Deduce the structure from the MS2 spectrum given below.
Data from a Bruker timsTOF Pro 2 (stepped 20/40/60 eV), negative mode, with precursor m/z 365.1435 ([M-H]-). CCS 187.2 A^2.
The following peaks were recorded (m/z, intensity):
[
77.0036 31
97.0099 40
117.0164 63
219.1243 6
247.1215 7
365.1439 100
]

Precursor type [M-H]-; M(neutral) = 365.1435 + 1.0073 = 366.1508 Da.
Elemental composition C17H20F2N4O3 (+1.2 ppm, RDBE 9), picked from 84 formulas within 10 ppm.
Which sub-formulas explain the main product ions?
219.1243 C11H15N4O-, loss of C6H4F2O2
117.0164 C5H3F2O-, loss of C12H16N4O2
97.0099 C5H2FO-, loss of C12H17FN4O2
77.0036 C5HO-, loss of C12H18F2N4O2
Result: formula C17H20F2N4O3, SMILES Cc1c(C2C(CNC(=O)c3ccc(C(F)F)o3)CC(=O)N2C)cnn1C
